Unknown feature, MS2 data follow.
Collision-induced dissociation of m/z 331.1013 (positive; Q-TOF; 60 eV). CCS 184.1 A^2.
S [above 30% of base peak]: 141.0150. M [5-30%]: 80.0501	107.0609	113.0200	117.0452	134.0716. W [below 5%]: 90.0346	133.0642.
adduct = [M+H]+
neutral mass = 330.0928
precursor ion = C16H13F2N4O2+
fragments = 141.0150 C7H3F2O+, 134.0716 C7H8N3+, 117.0452 C7H5N2+, 113.0200 C6H3F2+
formula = C16H12F2N4O2
rdbe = 12
groups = amide, benzene ring, pyrazole, aryl fluoride
smiles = O=C(CNC(=O)c1ccc(F)cc1F)Nc1ccc2c[nH]nc2c1
